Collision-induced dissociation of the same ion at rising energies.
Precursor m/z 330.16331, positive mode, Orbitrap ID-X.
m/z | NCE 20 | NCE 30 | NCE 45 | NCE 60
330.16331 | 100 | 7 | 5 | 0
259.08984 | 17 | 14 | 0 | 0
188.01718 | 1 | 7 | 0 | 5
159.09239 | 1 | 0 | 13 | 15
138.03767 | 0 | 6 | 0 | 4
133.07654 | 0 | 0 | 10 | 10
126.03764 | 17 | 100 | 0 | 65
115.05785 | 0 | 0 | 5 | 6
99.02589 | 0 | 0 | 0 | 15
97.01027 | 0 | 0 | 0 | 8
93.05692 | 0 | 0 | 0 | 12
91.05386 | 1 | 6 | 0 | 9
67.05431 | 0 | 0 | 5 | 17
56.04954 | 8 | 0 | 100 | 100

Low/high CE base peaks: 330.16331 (C18H24N3OS+) / 56.04954 (C3H6N+).
ADDUCT	[M+H]+
FRAGMENTS	259.08984 C14H15N2OS+, 126.03764 C6H8NS+, 99.02589 C5H7S+, 67.05431 C5H7+, 56.04954 C3H6N+
FORMULA	C18H23N3OS
SMILES	Cc1nc2ccccc2n1C1CN(C(=O)CSC2CCCC2)C1
